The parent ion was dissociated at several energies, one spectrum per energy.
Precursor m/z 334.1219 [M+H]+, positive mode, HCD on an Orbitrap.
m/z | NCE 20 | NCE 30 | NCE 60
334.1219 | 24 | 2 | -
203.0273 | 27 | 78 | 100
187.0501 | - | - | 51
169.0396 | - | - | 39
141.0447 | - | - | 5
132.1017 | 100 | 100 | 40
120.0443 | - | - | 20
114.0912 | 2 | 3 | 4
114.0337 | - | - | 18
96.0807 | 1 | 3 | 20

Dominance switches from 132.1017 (C6H14NO2+) to 203.0273 (C10H7N2OS+) across the collision energy range.
1. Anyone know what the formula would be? C16H19N3O3S
2. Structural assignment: O=C(c1ncsc1Nc1ccccc1)N1CC(CO)C(CO)C1
